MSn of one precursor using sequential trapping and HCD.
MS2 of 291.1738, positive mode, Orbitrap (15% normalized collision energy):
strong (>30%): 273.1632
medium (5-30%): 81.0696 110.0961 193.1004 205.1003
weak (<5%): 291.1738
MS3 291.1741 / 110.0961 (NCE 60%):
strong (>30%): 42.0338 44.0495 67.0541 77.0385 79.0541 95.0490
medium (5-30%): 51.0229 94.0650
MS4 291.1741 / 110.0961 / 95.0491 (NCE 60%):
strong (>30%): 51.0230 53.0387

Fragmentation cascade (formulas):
C13H27N2O3S+, minus C6H15NO3S gives C7H12N+
1. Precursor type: [M+H]+
2. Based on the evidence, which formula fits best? C13H26N2O3S
3. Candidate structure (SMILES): CC1CCN(S(=O)(=O)N(C)CC2(O)CCCC2)CC1
